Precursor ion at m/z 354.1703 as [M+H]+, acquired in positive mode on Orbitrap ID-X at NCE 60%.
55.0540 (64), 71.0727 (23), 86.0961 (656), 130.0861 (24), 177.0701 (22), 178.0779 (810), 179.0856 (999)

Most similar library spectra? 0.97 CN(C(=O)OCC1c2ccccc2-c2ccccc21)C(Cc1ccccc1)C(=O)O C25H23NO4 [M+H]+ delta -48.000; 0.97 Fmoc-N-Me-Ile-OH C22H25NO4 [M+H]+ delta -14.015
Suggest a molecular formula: C21H23NO4
Molecule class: Benzenoids / Fluorenes
Groups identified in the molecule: carboxylic acid, carbamate, benzene ring
Q: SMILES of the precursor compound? CC(C)C(C(=O)O)N(C)C(=O)OCC1c2ccccc2-c2ccccc21
Known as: Fmoc-N-Me-Val-OH
